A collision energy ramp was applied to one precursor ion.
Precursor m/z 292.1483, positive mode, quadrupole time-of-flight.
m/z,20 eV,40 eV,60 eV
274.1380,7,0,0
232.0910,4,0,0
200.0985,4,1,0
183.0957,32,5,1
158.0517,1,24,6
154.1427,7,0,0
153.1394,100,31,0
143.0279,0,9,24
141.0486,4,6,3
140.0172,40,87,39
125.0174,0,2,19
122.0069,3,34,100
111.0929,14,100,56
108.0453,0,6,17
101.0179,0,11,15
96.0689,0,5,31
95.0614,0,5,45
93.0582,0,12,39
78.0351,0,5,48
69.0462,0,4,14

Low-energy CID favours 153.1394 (C9H17N2+), whereas high-energy CID favours 122.0069 (C6H4NS+).
Question: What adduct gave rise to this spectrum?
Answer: [M+H]+
Question: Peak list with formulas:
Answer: 183.0957 C9H15N2S+, 158.0517 C6H10N2OS+, 153.1394 C9H17N2+, 140.0172 C6H6NOS+, 125.0174 C5H5N2S+, 122.0069 C6H4NS+, 111.0929 C6H11N2+, 93.0582 C6H7N+
Question: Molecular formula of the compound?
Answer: C15H21N3OS
Question: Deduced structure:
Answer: CC(C)c1cnc(S(=O)Cc2ccccn2)n1C(C)C
